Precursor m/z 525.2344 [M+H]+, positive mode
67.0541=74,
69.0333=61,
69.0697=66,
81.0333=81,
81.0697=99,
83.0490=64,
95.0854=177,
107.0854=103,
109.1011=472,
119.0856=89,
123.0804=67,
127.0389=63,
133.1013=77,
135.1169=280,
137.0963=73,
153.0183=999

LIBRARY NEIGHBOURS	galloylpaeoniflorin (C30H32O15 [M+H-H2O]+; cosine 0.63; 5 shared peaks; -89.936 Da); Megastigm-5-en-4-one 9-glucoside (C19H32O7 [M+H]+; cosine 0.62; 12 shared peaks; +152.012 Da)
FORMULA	C26H36O11
RDBE	9
CLASS	Fatty Acyls / Fatty acyl glycosides
GROUPS	ester; ketone; phenol; alcohol; glycoside; benzene ring
SMILES	CC1=CC(=O)CC(C)(C)C1CCC(C)OC1OC(COC(=O)c2cc(O)c(O)c(O)c2)C(O)C(O)C1O
INSTRUMENT	Orbitrap ID-X
COLLISION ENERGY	NCE 60
